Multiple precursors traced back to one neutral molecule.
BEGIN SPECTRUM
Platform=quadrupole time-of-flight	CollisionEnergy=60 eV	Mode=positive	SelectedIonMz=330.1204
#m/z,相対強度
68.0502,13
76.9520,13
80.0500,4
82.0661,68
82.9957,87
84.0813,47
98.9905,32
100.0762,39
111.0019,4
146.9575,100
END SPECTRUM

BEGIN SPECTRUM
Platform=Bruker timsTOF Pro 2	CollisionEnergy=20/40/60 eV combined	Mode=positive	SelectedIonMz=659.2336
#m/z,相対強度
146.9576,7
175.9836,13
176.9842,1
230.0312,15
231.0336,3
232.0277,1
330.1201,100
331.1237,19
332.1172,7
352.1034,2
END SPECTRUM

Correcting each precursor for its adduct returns 329.1131 from 330.1204 as [M+H]+; 329.1132 from 659.2336 as [2M+H]+.
FORMULA: C15H23NO3S2
FRAGMENTS: from the [2M+H]+ precursor, 330.1201 C15H24NO3S2+; 230.0312 C9H12NO2S2+; 175.9836 C5H6NO2S2+; 146.9576 C4H3O2S2+
SMILES: O=S(=O)(c1ccsc1)N1CCC(OCC2CCCC2)CC1
